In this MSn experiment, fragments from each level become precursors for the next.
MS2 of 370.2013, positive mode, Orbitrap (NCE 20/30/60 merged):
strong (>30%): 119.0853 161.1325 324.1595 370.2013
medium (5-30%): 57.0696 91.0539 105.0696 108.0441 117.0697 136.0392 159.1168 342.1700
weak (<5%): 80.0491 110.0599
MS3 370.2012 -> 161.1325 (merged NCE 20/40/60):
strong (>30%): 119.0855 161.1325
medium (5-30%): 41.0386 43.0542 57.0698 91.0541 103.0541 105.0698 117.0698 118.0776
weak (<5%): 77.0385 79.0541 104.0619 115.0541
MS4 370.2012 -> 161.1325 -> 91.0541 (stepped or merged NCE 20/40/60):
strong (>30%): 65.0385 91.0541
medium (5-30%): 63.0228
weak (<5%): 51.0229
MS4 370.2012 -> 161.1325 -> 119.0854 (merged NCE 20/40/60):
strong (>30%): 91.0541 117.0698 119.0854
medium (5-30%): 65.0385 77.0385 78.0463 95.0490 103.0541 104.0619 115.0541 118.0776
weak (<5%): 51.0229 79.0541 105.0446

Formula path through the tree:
C22H28NO4+ -(C10H11NO4)-> C12H17+ -(C5H10)-> C7H7+
C22H28NO4+ -(C10H11NO4)-> C12H17+ -(C3H6)-> C9H11+
Identify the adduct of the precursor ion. [M+H]+. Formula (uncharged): C22H27NO4. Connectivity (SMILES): CCOC(=O)c1cc(NC(=O)C(C)c2ccc(CC(C)C)cc2)ccc1O.
